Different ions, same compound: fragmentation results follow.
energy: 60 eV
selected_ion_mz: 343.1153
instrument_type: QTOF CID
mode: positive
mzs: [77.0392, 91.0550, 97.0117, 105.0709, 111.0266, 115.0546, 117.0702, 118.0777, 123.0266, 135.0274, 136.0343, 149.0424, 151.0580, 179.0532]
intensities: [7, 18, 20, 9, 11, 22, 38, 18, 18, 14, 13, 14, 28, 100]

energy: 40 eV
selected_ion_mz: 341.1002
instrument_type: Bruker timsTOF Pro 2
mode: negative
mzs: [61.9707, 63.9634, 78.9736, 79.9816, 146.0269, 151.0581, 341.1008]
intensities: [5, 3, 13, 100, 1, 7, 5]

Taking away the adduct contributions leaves 342.1080 from 343.1153 as [M+H]+, 342.1075 from 341.1002 as [M-H]-.
Which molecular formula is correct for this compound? C15H22N2O3S2
For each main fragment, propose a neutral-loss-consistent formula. from the [M-H]- precursor, 151.0581 C9H11S-; 79.9816 H2NO2S-; 78.9736 HNO2S-; 61.9707 NOS-
Write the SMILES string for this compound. CC1CCc2c(C(=O)N3CCC(S(N)(=O)=O)CC3)csc2C1
